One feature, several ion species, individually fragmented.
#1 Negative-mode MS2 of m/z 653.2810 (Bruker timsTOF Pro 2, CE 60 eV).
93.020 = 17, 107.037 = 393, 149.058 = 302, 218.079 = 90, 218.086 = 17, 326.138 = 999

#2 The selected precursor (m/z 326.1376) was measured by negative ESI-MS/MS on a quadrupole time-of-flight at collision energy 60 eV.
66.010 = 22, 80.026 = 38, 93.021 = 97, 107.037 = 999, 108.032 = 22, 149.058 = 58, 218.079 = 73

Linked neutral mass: 327.1441 from 653.2810 as [2M-H]-; 327.1449 from 326.1376 as [M-H]-
Question: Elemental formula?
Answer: C15H17N7O2
Question: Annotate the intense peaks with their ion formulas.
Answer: from the [2M-H]- precursor, 326.138 C15H16N7O2-, 218.079 C8H8N7O-, 149.058 C5H5N6-, 107.037 C4H3N4-
Question: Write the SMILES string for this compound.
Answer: Cc1nc(C(=O)NC(CO)Cc2ccccc2)nn1-c1nnc[nH]1
